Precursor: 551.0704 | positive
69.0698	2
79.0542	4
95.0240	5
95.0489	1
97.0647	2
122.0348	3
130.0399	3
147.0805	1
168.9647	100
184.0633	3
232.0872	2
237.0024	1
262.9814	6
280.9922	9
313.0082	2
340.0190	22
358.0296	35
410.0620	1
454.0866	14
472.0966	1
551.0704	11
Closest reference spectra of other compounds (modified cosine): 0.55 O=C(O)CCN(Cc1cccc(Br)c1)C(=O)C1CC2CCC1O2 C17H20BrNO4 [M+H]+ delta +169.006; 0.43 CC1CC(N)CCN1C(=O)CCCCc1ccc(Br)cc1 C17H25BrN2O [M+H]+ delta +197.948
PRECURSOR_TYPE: [M+H]+
Neutral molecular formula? C21H23BrN6O5S
Ion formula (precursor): C21H24BrN6O5S+
Can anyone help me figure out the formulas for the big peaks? 454.0866 C21H21BrN5O2+, 358.0296 C15H13BrN5O+, 340.0190 C15H11BrN5+, 262.9814 C11H8BrN2O+, 168.9647 C7H6Br+
Output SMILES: NS(=O)(=O)OCC1CC(Nc2ncncc2C(=O)c2ccn(Cc3cccc(Br)c3)n2)CC1O
Instrument: Orbitrap ID-X
Collision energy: NCE 20/45/60 merged
